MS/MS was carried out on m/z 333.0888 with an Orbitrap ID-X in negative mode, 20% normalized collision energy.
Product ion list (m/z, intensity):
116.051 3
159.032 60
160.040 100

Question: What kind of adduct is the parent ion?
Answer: [M-H]-
Question: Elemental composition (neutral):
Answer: C19H14N2O4
Question: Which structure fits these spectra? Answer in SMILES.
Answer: O=C(O)C(Cc1c[nH]c2ccccc12)N1C(=O)c2ccccc2C1=O
